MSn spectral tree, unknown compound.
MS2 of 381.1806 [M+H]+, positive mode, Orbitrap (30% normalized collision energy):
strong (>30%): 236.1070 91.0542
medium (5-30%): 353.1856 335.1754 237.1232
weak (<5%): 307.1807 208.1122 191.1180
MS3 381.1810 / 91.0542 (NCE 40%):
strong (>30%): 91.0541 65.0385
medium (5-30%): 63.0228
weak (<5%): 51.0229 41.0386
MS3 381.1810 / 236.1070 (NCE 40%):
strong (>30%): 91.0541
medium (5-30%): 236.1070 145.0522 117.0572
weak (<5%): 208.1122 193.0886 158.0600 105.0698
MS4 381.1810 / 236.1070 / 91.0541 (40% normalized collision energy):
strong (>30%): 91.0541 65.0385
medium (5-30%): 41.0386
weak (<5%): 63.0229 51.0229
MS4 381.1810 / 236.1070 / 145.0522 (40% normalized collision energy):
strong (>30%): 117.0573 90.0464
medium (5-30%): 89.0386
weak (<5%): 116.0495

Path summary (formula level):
C22H25N2O4+, minus C15H18N2O4 gives C7H7+
C22H25N2O4+, minus C6H11NO3 gives C16H14NO+, minus C9H7NO gives C7H7+
C22H25N2O4+, minus C6H11NO3 gives C16H14NO+, minus C7H7 gives C9H7NO+
{"formula": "C22H24N2O4", "smiles": "CC(C)C(NC(=O)Cn1ccc2cc(OCc3ccccc3)ccc21)C(=O)O"}
